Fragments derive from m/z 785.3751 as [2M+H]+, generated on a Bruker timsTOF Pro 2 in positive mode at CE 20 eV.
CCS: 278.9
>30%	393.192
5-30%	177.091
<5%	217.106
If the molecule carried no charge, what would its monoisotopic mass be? 392.1848. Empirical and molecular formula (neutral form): C22H24N4O3. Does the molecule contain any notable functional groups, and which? amide, benzene ring. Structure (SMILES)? CCOc1ccc2c(c1)C(NC(=O)c1ccc(-c3n[nH]c(CC)n3)cc1)CCO2.
